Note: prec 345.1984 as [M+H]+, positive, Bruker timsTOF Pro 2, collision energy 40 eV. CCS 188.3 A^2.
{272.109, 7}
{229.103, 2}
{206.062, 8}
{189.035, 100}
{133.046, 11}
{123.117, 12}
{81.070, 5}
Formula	C20H25FN2O2
Smiles	c1cc(C(=O)NC2CC(C)(C)NC(C)(C)C2)oc1-c1ccc(F)cc1
